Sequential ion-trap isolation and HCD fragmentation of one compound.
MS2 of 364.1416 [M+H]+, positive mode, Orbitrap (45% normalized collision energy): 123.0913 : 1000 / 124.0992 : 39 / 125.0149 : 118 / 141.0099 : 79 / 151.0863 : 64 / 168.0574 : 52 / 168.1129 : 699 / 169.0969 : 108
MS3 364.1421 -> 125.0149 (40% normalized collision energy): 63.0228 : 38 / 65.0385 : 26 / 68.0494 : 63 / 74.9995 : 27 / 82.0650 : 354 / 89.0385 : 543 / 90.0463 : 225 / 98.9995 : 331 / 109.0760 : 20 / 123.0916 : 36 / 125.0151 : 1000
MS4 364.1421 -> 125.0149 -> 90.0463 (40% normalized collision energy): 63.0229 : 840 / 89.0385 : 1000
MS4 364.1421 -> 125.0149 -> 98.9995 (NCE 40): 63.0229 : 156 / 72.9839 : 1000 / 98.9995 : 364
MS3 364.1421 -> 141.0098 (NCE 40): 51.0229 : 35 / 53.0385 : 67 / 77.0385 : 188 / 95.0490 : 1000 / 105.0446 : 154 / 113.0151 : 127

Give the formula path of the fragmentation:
C18H23ClN3O3+ -(C11H17N3O3)-> C7H6Cl+ -(Cl)-> C7H6+
C18H23ClN3O3+ -(C11H17N3O3)-> C7H6Cl+ -(C2H2)-> C5H4Cl+
C18H23ClN3O3+ -(C11H17N3O2)-> C7H6ClO+
{"formula": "C18H22ClN3O3", "smiles": "CCC(NC(=O)Cc1c(C)nn(C)c1C)(C(=O)O)c1ccc(Cl)cc1"}
